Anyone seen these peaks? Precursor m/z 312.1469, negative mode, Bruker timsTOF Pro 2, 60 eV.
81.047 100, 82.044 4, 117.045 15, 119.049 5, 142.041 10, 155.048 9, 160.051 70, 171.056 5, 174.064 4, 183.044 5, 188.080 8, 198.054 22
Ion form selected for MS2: [M-H]-. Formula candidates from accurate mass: C16H19N5O2 (+1.0 ppm), C13H25F2NO3S (+5.9 ppm), C10H21F2N5O4 (-6.3 ppm); 26 CHNOPSFCl formulas within 10 ppm. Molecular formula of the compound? C16H19N5O2. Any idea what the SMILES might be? Cc1c[nH]nc1C(=O)Nc1cc(C(N)=O)ccc1N1CCCC1.
